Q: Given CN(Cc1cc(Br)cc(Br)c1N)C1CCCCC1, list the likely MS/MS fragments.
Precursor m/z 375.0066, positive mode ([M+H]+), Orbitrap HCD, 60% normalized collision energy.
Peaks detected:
30-100%: 83.086	114.128	182.968	261.886 | 5-30%: 55.054	104.050 | 0-5%: 181.960
